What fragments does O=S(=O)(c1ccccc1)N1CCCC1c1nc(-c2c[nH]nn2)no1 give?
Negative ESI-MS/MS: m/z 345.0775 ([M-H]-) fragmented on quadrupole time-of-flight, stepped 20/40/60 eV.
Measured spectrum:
#Peak m/z	I(rel)	annotation
77.0397	3	C6H5-
79.0176	5
107.0232	4	C5H3N2O-
108.0317	100	C3H2N5-
120.0211	4
141.0017	29	C6H5O2S-
203.0690	2	C8H7N6O-
278.0614	15	C12H12N3O3S-
345.0784	15	C14H13N6O3S-
CCS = 173.3
